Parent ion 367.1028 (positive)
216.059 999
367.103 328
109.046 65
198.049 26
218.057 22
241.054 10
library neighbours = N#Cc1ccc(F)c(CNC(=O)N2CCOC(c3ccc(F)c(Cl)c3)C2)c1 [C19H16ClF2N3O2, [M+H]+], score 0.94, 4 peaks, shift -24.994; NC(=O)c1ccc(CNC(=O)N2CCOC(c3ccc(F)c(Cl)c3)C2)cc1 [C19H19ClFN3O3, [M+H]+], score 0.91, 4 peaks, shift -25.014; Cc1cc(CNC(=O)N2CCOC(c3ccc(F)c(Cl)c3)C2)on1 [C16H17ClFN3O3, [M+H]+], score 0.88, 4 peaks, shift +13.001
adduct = [M+H]+
formula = C18H17ClF2N2O2
smiles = c1(C2CN(C(=O)NCc3ccccc3F)CCO2)ccc(F)c(Cl)c1
instrument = Bruker timsTOF Pro 2
collision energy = 20 eV
ccs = 183.8
